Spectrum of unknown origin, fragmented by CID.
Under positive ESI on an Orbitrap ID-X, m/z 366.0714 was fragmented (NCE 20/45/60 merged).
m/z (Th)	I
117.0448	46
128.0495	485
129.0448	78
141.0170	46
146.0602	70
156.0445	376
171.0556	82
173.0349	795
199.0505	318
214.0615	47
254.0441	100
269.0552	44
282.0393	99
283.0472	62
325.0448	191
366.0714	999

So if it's [M+H]+, the molecule itself is 366.0714 - 1.0073 = 365.0641 Da.
Candidates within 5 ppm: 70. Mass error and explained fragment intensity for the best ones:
C13H12ClN7O4 +0.5 ppm, 100%
C12H12N7O5P +1.0 ppm, 100%
C11H14ClF2N7OS +1.1 ppm, 100%
C19H12FN3O2S +1.9 ppm, 100%
C11H8FN9O5 +2.4 ppm, 100%
Tie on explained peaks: C19H12FN3O2S vs C13H12ClN7O4. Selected C19H12FN3O2S at +1.9 ppm, RDBE 15.
What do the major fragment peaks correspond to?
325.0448 C17H10FN2O2S+, loss of acetonitrile (C2H3N)
199.0505 C11H7N2O2+, loss of C8H6FNS
173.0349 C9H5N2O2+, loss of C10H8FNS
171.0556 C10H7N2O+, loss of C9H6FNOS
129.0448 C8H5N2+, loss of C11H8FNO2S
Substructures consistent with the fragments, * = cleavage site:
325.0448 *Cc1cc2[nH]c(=O)oc2cc1C(=N*)c1cc2c(F)cccc2s1
Identified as Afizagabar (C19H12FN3O2S); SMILES: CC1=NN=C(c2cc3c(F)cccc3s2)c2cc3oc(=O)[nH]c3cc2C1
